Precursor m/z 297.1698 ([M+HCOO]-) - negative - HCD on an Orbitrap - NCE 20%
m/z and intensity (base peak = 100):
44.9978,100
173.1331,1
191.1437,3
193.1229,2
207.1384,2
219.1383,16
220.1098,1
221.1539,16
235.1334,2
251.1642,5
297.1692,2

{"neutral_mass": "252.1725", "formula": "C15H24O3", "precursor_ion": "C16H25O5-", "neutral_losses": "CH2O2 (formic acid from the adduct) to 251.1642", "class": "Carbonyl compounds", "smiles": "CC1=CC(=O)C2C(C)(C)CCCC2(C)C1(O)CO", "name": "9alpha,11-Dihydroxydrim-7-en-6-one"}
